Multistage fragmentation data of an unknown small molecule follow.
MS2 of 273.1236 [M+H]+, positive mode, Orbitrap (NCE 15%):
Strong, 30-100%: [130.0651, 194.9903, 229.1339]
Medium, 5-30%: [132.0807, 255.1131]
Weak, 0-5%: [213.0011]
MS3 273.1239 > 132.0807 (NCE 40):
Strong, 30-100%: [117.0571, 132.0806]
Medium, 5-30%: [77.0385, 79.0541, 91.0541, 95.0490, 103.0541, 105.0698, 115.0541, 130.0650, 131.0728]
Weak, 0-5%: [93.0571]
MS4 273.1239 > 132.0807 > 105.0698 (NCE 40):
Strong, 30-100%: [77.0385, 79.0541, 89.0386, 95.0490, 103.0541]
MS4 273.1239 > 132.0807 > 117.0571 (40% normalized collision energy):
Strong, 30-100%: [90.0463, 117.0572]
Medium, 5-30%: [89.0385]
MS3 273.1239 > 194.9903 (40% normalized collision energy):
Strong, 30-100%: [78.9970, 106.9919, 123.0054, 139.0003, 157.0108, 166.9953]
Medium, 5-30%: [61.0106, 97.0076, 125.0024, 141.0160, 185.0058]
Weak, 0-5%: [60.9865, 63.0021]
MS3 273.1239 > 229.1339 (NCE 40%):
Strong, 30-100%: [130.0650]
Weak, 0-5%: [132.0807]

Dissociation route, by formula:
C15H17N2O3+ -(C6H7NO3)-> C9H10N+ -(CHN)-> C8H9+
C15H17N2O3+ -(C6H7NO3)-> C9H10N+ -(CH3)-> C8H7N+
C15H17N2O3+ -(CO2)-> C14H17N2O+
1. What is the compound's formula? C15H16N2O3
2. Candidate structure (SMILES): O=C(O)c1cn(CC(=O)N2CCCC2)c2ccccc12
